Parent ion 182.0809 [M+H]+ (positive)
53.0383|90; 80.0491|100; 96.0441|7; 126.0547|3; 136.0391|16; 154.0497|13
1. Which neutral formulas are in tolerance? C7H13F2NS (-0.3 ppm), C9H11NO3 (-1.5 ppm), C4H12ClN5O (+3.2 ppm)
2. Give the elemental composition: C9H11NO3
3. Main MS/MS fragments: 154.0497 C7H8NO3+, 136.0391 C7H6NO2+, 126.0547 C6H8NO2+, 96.0441 C5H6NO+, 80.0491 C5H6N+
4. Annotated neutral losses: C2H4 (ethylene) to 154.0497, C2H6O (ethanol) to 136.0391
5. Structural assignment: CCOc1nccc(C)c1C(=O)O
6. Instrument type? Orbitrap ID-X
7. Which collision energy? NCE 60%
